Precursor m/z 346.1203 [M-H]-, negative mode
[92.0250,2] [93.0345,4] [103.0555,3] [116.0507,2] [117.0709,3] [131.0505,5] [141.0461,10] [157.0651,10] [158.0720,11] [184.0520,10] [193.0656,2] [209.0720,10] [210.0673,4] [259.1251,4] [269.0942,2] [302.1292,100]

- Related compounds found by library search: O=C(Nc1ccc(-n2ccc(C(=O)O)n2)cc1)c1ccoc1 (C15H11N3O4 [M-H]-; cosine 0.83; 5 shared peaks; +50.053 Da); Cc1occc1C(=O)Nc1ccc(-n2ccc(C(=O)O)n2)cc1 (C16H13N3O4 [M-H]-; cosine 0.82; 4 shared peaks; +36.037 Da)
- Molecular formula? C20H17N3O3
- What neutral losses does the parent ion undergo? CO2 (carbon dioxide) to 302.1292
- Canonical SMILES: c12ccccc1CC(C)(C(=O)Nc1ccnn1-c1ccccc1)OC2=O
- Name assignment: 3-methyl-1-oxo-N-(1-phenyl-1H-pyrazol-5-yl)-3,4-dihydro-1H-2-benzopyran-3-carboxamide
- Which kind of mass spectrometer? Bruker timsTOF Pro 2
- Which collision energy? 40 eV
- Collision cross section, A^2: 177.9
